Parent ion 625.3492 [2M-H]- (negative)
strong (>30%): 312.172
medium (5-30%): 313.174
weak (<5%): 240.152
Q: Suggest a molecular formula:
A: C18H23N3O2
Q: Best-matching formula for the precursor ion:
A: C36H45N6O4-
Q: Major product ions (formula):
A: 312.172 C18H22N3O2-; 240.152 C15H18N3-
Q: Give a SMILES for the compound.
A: CCn1cc(C2CCN(Cc3ccccc3C(=O)O)CC2)cn1
Q: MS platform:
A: Bruker timsTOF Pro 2
Q: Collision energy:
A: 40 eV
Q: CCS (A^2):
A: 245.4
